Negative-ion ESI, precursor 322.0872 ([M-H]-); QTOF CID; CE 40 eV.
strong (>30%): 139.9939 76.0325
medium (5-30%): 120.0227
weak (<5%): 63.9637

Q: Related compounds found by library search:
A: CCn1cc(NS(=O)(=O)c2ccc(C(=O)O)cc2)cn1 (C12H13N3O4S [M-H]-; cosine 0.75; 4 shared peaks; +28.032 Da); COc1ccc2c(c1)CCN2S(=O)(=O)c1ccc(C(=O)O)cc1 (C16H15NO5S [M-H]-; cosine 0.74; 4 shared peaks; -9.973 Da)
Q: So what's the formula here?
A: C14H17N3O4S
Q: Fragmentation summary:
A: 76.0325 C6H4-, 63.9637 O2S-
Q: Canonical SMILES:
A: CCn1nc(C)c(NS(=O)(=O)c2ccc(C(=O)O)cc2)c1C
